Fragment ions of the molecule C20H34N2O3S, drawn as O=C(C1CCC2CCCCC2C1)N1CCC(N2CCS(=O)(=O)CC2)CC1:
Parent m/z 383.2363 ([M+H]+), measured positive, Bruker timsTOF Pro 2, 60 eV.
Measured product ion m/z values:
(67.0544,11) C5H7+
(69.0700,2) C5H9+
(77.0385,3) C6H5+
(79.0544,15) C6H7+
(81.0700,100) C6H9+
(84.0810,24) C5H10N+
(93.0702,3) C7H9+
(95.0858,69) C7H11+
(137.1333,10) C10H17+
